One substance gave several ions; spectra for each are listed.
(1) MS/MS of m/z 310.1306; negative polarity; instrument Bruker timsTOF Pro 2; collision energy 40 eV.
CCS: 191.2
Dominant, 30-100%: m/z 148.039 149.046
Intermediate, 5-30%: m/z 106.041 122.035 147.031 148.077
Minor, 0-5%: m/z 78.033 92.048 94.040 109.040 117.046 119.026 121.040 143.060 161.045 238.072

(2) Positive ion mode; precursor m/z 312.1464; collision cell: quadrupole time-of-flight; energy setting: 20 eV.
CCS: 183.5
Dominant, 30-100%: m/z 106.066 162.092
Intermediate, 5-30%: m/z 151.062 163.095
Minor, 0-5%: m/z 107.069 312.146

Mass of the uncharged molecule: 311.1379 from 310.1306 as [M-H]-, 311.1391 from 312.1464 as [M+H]+.
{"formula": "C16H17N5O2", "fragments": "from the [M-H]- precursor, 149.046 C6H5N4O-; 148.077 C9H10NO-; 147.031 C6H3N4O-; 122.035 C5H4N3O-; 106.041 C5H4N3-", "smiles": "CCNC(=O)c1ccc(CNc2ncnc3onc(C)c23)cc1"}
